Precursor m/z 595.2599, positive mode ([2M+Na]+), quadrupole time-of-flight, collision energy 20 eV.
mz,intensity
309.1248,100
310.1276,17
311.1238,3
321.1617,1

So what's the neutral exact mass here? 286.1351. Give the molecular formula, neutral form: C13H22N2O3S.
